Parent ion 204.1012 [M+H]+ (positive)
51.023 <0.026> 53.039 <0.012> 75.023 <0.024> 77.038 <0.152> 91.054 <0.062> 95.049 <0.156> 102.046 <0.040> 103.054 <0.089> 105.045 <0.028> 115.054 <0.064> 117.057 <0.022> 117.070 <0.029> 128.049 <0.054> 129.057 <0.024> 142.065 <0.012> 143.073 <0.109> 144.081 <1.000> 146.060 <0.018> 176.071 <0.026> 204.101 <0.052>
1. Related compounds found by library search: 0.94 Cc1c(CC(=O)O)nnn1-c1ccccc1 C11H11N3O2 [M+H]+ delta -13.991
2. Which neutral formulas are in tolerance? C7H14ClN5 (+0.7 ppm), C7H13F4NO (+2.9 ppm), C12H13NO2 (-3.5 ppm), C5H10FN7O (+4.1 ppm)
3. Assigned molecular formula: C12H13NO2
4. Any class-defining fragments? 77.038 = phenyl
5. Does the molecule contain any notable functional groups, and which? carboxylic acid, benzene ring, indole
6. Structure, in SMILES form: Cn1cc(CCC(=O)O)c2ccccc21
7. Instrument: Orbitrap ID-X, MSn scans merged into one pseudo-MS2
8. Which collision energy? merged NCE 20/30/40/60
